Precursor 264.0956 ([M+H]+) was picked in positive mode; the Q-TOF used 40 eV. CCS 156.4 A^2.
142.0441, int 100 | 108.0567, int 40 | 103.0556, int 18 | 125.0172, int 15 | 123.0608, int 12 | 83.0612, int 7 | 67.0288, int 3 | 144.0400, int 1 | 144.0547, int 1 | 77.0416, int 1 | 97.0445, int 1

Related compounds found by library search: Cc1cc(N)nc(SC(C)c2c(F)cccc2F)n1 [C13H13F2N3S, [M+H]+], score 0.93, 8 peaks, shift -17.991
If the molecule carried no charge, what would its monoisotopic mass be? 263.0892
Candidate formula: C13H14FN3S
Tentative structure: Cc1cc(N)nc(SC(C)c2ccc(F)cc2)n1
